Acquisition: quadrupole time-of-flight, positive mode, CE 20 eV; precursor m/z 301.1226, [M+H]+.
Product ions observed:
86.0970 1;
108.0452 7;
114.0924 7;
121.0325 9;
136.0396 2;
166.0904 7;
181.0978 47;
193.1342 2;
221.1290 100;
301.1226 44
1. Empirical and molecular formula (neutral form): C13H20N2O4S
2. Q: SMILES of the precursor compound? CCN(C(=O)c1cc(C2CC2)no1)C(C)CS(C)(=O)=O
3. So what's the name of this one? 3-cyclopropyl-N-ethyl-N-(1-methanesulfonylpropan-2-yl)-1,2-oxazole-5-carboxamide
